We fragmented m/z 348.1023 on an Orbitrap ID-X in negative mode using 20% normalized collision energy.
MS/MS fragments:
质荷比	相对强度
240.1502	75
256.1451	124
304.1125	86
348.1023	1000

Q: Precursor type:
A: [M-H]-
Q: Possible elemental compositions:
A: C16H19N3O4S (-0.1 ppm), C14H21F2N3OS2 (+0.5 ppm), C9H16F5N7S (-3.5 ppm), C19H18F3NS (-4.7 ppm); 47 CHNOPSFCl formulas within 5 ppm
Q: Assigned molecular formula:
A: C16H19N3O4S
Q: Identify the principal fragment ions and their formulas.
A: 304.1125 C15H18N3O2S-
Q: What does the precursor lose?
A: CO2 (carbon dioxide) to 304.1125
Q: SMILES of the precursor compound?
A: Cc1[nH]c(C2CCN(S(=O)(=O)c3ccccc3)CC2)nc1C(=O)O
